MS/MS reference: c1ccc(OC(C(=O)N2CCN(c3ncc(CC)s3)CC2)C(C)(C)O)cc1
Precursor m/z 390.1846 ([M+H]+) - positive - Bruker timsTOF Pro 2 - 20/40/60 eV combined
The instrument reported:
strong (>30%): 155.064 [C7H11N2S+] 198.107 [C9H16N3S+] 224.086 [C10H14N3OS+] 390.186 [C20H28N3O3S+]
medium (5-30%): 91.055 [C7H7+] 128.050 [C9H6N+] 129.051 139.033 [C6H7N2S+] 141.049 [C6H9N2S+] 147.081 [C10H11O+] 153.049 [C7H9N2S+] 154.055 175.076 [C11H11O2+] 181.080 [C9H13N2S+] 182.076 [C8H12N3S+] 278.133 [C14H20N3OS+] 332.144 [C17H22N3O2S+] 372.175 [C20H26N3O2S+]
